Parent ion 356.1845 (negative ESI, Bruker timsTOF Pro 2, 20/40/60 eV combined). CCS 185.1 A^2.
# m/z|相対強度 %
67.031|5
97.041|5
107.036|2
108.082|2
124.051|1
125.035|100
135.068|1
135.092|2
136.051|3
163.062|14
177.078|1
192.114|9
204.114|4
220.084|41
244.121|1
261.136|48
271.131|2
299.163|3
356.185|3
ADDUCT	[M-H]-
NEUTRAL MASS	357.1913
FORMULA	C17H23N7O2
FRAGMENTS	261.136 C13H17N4O2-, 220.084 C9H10N5O2-, 192.114 C10H14N3O-, 163.062 C7H7N4O-, 125.035 C5H5N2O2-
SMILES	CNC(=O)C1Cn2c(C)nnc2CN1C(=O)c1ccnn1C1CCCC1
NAME	7-(1-cyclopentyl-1H-pyrazole-5-carbonyl)-N,3-dimethyl-5H,6H,7H,8H-[1,2,4]triazolo[4,3-a]pyrazine-6-carboxamide
